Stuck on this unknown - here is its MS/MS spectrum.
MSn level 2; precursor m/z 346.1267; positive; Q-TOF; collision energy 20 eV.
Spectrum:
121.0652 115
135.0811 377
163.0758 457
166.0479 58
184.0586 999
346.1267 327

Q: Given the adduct [M+H]+, what is the neutral mass? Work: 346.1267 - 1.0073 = 345.1194 Da.
68 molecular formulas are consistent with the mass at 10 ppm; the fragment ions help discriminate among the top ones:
C11H16FN7O5 -0.8 ppm, 100%
C16H18F3NO4 +1.8 ppm, 100%
C14H15N7O4 +2.5 ppm, 100%
C18H19NO6 -5.3 ppm, 100%
Coverage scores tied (C16H18F3NO4, C14H15N7O4); formula set to C16H18F3NO4 (+1.8 ppm, RDBE 7).
Explaining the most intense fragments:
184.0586 C6H9F3NO2+, loss of C10H10O2
166.0479 C6H7F3NO+, loss of C10H12O3
163.0758 C10H11O2+, loss of C6H8F3NO2
121.0652 C8H9O+, loss of C8H10F3NO3
Bond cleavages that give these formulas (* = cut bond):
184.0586 *N1CC(C(=O)O)C(C(F)(F)F)C1
163.0758 *C(=O)CCc1cccc(OC)c1
121.0652 *Cc1cccc(OC)c1
Output: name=(3S,4S)-1-[3-(3-methoxyphenyl)propanoyl]-4-(trifluoromethyl)pyrrolidine-3-carboxylic acid; formula=C16H18F3NO4; smiles=COc1cccc(CCC(=O)N2CC(C(=O)O)C(C(F)(F)F)C2)c1
